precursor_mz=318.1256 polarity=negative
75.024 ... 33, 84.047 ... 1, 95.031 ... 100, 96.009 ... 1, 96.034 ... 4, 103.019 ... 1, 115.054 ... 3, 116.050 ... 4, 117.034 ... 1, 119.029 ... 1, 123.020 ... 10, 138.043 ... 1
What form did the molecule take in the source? [M-H]-. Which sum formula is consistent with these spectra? C16H18FN3O3. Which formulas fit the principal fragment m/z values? 123.020 C5H3N2O2-; 95.031 C6H4F-; 75.024 C6H3-. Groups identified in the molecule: urea; benzene ring; morpholine; aryl fluoride. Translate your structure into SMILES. Cc1noc(C)c1NC(=O)N1CCOC(c2ccccc2F)C1. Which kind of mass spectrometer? Bruker timsTOF Pro 2. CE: 60 eV. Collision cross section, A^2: 177.6.
